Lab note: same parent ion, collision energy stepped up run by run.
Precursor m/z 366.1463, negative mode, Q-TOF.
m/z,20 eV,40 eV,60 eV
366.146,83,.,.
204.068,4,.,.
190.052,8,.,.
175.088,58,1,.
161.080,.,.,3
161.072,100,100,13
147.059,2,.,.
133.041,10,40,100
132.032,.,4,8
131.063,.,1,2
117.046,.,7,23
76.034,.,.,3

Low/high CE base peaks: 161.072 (C9H9N2O-) / 133.041 (C7H5N2O-).
{"adduct": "[M-H]-", "formula": "C20H21N3O4", "smiles": "CCn1c(=O)n(CC(=O)NCc2ccc(C(=O)OC)cc2)c2ccccc21"}
